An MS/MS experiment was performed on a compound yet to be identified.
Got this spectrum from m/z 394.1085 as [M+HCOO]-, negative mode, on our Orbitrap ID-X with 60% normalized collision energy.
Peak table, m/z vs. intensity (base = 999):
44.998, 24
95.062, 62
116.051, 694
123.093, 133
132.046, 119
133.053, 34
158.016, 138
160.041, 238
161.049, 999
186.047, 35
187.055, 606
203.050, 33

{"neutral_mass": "349.1096", "precursor_ion": "C17H20N3O6S-", "fragments": "187.055 C7H11N2O2S-; 161.049 C9H7NO2-; 116.051 C8H6N-", "formula": "C16H19N3O4S", "rdbe": "9", "groups": "carboxylic acid; aniline nitrogen; sulfonamide; benzene ring; pyrazole", "smiles": "CCn1nc(C)c(S(=O)(=O)N2CCc3cc(C(=O)O)ccc32)c1C"}
